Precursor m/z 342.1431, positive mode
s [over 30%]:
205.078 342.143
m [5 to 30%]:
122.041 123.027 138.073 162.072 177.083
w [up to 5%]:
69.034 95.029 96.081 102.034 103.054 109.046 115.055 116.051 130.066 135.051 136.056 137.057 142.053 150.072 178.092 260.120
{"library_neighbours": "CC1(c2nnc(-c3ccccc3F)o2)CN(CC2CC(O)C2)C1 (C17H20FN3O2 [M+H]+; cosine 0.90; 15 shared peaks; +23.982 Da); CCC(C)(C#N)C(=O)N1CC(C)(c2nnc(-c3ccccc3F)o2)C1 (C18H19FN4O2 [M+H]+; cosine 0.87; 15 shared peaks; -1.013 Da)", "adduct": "[M+H]+", "neutral_mass": "341.1351", "candidate_formulas": "C16H18F3N3O2 (+2.1 ppm), C10H20F5N3O4 (-4.6 ppm), C19H17F2N3O (+5.4 ppm), C12H25FN3O3PS (+5.9 ppm), C11H16F5N7 (-8.5 ppm); 58 CHNOPSFCl formulas within 10 ppm", "formula": "C16H18F3N3O2", "groups": "tertiary amine; benzene ring; aryl fluoride", "smiles": "C(F)(F)COCCN1CC(C)(c2nnc(-c3ccccc3F)o2)C1", "instrument": "Bruker timsTOF Pro 2", "collision_energy": "stepped 20/40/60 eV", "ccs": "178.8"}
